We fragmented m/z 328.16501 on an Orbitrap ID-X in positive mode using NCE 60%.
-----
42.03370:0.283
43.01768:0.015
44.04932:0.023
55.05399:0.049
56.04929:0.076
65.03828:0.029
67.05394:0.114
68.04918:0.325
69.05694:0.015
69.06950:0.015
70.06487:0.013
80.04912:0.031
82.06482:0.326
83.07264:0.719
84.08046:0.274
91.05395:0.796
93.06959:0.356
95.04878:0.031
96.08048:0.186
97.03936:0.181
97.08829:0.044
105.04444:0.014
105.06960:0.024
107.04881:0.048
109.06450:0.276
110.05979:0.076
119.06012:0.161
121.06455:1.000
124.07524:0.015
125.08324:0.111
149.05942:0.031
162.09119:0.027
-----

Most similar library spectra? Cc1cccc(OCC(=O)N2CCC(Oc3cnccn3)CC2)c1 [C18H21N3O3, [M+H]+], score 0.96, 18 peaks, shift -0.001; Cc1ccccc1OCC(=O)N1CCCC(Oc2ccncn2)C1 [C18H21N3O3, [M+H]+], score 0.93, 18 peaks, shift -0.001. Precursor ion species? [M+H]+. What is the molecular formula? C18H21N3O3. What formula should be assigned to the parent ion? C18H22N3O3+. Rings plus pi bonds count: 10. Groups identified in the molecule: amide, benzene ring, piperidine. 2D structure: Cc1ccccc1OCC(=O)N1CCC(Oc2cccnn2)CC1.
